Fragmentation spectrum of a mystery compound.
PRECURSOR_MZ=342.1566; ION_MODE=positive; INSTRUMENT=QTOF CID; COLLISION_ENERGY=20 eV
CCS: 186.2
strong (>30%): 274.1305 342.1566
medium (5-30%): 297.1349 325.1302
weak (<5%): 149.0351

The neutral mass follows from [M+H]+ as 342.1566 - 1.0073 = 341.1493 Da.
10 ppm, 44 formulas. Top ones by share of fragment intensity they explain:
C11H25Cl2N7O -1.3 ppm, 100%
C17H19N5O3 +1.6 ppm, 100%
C15H24N3O4P -3.3 ppm, 100%
C16H24ClN3O3 -3.8 ppm, 100%
Tie-break: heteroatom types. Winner C17H19N5O3 (+1.6 ppm, RDBE 11); runner-up C11H25Cl2N7O needs more element kinds.
Sub-formulas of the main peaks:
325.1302 C17H17N4O3+, loss of ammonia (H3N)
297.1349 C16H17N4O2+, loss of formamide (or NH3 + CO) (CH3NO)
274.1305 C13H16N5O2+, loss of C4H4O
149.0351 C7H5N2O2+, loss of C10H15N3O
What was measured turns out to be o1nc(C2CCCN(C(=O)c3ccc(C(N)=O)nc3)C2)nc1C1CC1, i.e. C17H19N5O3.
